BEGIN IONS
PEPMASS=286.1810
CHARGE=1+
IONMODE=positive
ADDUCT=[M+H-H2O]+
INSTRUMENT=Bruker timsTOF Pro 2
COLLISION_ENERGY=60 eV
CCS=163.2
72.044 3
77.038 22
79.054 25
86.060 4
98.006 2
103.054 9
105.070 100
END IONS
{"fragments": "105.070 C8H9+; 103.054 C8H7+; 86.060 C4H8NO+; 79.054 C6H7+; 77.038 C6H5+; 72.044 C3H6NO+", "formula": "C18H25NO3", "rdbe": "7", "groups": "amide; alcohol; benzene ring; morpholine", "smiles": "Cc1ccccc1CC(=O)N1CCOCC1C1CCCC1O"}
